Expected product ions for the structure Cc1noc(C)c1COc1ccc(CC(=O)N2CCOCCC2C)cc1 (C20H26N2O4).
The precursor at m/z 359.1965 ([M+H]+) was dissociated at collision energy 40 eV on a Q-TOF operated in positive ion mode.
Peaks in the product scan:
Strong (> 30 %) | 116.108,110.061
Medium (5–30 %) | 107.050,68.051
Weak (≤ 5 %) | 178.086,177.079,88.077,74.061
